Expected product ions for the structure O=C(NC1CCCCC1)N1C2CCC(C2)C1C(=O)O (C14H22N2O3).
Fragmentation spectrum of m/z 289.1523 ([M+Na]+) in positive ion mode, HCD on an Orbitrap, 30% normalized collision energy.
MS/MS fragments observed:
mz,intensity,formula
289.153,24,C14H22N2NaO3+
190.048,9,C8H9NNaO3+
164.068,100,C7H11NNaO2+
118.063,19,C6H9NNa+
